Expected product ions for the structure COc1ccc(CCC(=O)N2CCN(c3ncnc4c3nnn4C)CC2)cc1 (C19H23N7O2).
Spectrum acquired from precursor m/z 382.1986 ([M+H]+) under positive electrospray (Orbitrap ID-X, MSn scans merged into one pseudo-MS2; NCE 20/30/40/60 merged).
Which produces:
Intense, >30%: m/z 121.0647 [C8H9O+]; 134.0586; 177.0883 [C7H9N6+]; 220.1306 [C9H14N7+]; 382.1985 [C19H24N7O2+]
Moderate, 5-30%: m/z 44.0495 [C2H6N+]; 70.0650 [C4H8N+]; 78.0463 [C6H6+]; 81.0447 [C4H5N2+]; 91.0541 [C7H7+]; 107.0477; 149.0820
